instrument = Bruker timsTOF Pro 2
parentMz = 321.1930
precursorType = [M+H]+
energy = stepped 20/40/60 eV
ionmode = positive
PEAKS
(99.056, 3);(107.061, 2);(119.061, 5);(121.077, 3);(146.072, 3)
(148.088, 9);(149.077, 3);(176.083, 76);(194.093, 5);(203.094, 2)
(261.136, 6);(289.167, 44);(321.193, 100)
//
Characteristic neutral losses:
CH4O (methanol) to 289.167
Molecular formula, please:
C16H24N4O3
Output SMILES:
CCN(CC(C)OC)C(=O)c1cc(N2CCNC(=O)C2)ccn1
Annotated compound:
N-ethyl-N-(2-methoxypropyl)-4-(3-oxopiperazin-1-yl)pyridine-2-carboxamide
